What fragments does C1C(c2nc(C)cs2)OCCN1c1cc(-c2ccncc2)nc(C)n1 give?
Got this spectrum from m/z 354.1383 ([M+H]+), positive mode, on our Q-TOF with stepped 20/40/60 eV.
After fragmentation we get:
>30%: m/z 354.139
5-30%: m/z 199.099, 213.078, 213.114, 255.125, 283.102
<5%: m/z 172.087, 241.109
CCS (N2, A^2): 184.7
